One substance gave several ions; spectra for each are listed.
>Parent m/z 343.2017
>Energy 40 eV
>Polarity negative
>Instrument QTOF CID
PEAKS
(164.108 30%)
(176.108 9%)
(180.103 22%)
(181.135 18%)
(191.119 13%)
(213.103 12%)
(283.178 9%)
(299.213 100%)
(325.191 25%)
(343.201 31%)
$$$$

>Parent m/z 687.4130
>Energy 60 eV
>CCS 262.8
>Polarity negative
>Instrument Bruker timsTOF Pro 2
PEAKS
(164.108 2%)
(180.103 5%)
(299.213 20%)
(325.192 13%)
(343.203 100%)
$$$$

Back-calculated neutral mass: 344.2090 from 343.2017 as [M-H]-, 344.2101 from 687.4130 as [2M-H]-.
FORMULA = C20H28N2O3
FRAGMENTS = from the [2M-H]- precursor, 343.203 C20H27N2O3-, 325.192 C20H25N2O2-, 299.213 C19H27N2O-, 180.103 C10H14NO2-
SMILES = O=C(CN1C(C(=O)O)CC2CCCCC21)NCCCc1ccccc1
